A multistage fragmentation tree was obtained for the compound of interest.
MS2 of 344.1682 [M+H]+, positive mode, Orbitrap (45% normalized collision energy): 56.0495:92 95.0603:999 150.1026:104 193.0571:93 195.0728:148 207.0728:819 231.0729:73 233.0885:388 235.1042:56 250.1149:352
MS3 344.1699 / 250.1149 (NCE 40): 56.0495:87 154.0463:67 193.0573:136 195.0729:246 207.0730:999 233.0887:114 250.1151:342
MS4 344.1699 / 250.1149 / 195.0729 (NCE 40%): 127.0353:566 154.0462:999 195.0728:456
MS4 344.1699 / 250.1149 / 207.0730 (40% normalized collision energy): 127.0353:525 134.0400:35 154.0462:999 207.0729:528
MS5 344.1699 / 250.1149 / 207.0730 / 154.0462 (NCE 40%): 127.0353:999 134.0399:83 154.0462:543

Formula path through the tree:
C18H20F2N5+, minus C5H6N2 gives C13H14F2N3+, minus C3H5N gives C10H9F2N2+
C18H20F2N5+, minus C5H6N2 gives C13H14F2N3+, minus C2H5N gives C11H9F2N2+, minus C3H3N gives C8H6F2N+
Formula: C18H19F2N5
Smiles: Cc1cn[nH]c1CNC1CCc2nc(-c3ccc(F)cc3F)cn2C1
